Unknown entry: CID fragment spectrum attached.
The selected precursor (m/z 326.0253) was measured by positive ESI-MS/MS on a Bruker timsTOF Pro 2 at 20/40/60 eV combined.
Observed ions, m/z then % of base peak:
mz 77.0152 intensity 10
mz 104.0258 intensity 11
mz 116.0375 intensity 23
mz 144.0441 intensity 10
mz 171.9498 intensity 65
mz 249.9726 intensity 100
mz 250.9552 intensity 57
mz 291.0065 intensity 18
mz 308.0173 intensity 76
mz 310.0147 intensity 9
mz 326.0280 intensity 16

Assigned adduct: [M+H]+. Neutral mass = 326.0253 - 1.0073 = 325.0180 Da.
Allowing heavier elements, C11H12BrN5O2 fits at +1.8 ppm (RDBE 8).
Breaking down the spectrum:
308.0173 C11H11BrN5O+, loss of water (H2O)
249.9726 C8H5BrN5+, loss of C3H8O2
104.0258 C5H2N3+, loss of C6H11BrN2O2
77.0152 C4HN2+, loss of C7H12BrN3O2
Parts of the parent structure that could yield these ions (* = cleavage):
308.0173 *CC(C)NC(=O)c1ccc(-n2cc(Br)cn2)nn1
77.0152 *c1ccc(*)nn1
Output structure C(O)C(C)NC(=O)c1ccc(-n2cc(Br)cn2)nn1, formula C11H12BrN5O2.
